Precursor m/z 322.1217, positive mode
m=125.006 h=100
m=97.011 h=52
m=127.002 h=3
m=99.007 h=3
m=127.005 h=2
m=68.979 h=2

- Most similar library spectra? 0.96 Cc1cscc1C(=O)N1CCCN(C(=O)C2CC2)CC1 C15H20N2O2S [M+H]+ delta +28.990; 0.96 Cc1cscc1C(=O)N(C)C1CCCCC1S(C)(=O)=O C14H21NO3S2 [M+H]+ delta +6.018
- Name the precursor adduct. [M+H]+
- Which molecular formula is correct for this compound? C15H19N3O3S
- Give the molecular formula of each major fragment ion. 125.006 C6H5OS+, 97.011 C5H5S+
- Loss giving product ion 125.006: C9H15N3O2
- Annotated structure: Cc1noc(C(NC(=O)c2cscc2C)C2CCOCC2)n1
- Which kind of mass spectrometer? Bruker timsTOF Pro 2
- Which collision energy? 60 eV
- Collision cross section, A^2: 173.0
